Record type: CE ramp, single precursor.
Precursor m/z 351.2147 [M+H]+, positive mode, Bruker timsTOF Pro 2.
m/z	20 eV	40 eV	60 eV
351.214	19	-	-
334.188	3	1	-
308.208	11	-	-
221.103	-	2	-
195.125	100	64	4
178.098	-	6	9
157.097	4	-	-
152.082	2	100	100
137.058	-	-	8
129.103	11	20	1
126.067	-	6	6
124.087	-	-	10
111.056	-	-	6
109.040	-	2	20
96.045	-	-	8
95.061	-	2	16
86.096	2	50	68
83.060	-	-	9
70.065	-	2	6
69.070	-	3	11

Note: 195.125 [C9H15N4O+] is the top peak at low CE, replaced by 152.082 [C7H10N3O+] once the energy is high.
1. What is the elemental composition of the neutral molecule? C16H26N6O3
2. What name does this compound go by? {1-[4-(4-methoxypyrimidin-2-yl)piperazin-1-yl]-3,3-dimethyl-1-oxobutan-2-yl}urea
3. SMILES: COc1ccnc(N2CCN(C(=O)C(NC(N)=O)C(C)(C)C)CC2)n1
